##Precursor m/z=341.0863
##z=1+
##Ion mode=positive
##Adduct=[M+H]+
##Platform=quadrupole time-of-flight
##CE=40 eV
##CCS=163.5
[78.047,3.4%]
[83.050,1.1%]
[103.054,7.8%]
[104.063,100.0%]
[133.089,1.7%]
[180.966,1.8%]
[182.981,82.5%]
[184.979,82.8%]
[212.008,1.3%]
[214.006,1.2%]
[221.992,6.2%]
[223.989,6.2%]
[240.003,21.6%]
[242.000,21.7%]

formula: C15H21BrN2O2
smiles: CN(CCc1ccc(Br)cc1)C(=O)NCC1CCOC1
